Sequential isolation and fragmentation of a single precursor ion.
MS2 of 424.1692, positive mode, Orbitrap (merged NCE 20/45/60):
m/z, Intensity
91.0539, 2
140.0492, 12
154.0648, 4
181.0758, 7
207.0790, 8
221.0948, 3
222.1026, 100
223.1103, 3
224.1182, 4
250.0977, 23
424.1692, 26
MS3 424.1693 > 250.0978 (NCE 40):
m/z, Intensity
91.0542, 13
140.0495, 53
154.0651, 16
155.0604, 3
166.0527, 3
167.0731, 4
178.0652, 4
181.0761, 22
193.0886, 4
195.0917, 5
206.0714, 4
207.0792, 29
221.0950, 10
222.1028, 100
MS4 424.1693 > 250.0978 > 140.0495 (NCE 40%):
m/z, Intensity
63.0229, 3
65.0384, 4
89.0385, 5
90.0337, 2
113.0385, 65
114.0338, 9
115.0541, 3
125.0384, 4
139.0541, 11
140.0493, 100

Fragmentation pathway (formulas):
C21H20F2N7O+ -(C6H8F2N4)-> C15H12N3O+
adduct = [M+H]+
formula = C21H19F2N7O
smiles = Cc1nn(C)c2nc(-c3ccccc3)cc(C(=O)N3CCn4c(nnc4C(F)F)C3)c12
